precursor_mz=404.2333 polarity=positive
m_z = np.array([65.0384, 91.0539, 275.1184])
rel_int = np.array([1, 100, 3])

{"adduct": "[M+H]+", "formula": "C25H29N3O2", "smiles": "Cc1ccc(-c2nn(Cc3ccccc3)cc2C(=O)N2CCCC(C)(CO)C2)cc1", "instrument": "Orbitrap ID-X", "collision_energy": "NCE 60%"}
